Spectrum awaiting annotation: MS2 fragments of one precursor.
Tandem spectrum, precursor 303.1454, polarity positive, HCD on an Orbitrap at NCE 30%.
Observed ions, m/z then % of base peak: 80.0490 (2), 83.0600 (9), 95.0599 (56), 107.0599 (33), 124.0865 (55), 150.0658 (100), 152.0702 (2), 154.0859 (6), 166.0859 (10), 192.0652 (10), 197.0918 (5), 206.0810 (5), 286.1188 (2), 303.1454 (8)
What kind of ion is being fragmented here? [M+H]+. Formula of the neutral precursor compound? C15H18N4O3. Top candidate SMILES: COc1ccc(NC(=O)N2CCc3nc[nH]c3C2)cc1OC. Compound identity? N-(3,4-DIMETHOXYPHENYL)-1H,4H,5H,6H,7H-IMIDAZO[4,5-C]PYRIDINE-5-CARBOXAMIDE.
